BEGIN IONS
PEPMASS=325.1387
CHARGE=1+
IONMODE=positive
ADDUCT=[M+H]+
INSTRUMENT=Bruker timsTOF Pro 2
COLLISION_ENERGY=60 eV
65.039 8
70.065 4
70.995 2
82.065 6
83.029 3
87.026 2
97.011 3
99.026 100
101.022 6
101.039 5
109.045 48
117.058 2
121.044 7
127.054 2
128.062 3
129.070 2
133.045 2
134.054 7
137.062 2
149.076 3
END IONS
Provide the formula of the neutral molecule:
C16H21FN2O2S
What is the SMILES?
O=C(NCC1(O)CCSC1)NCC1(c2ccccc2F)CC1
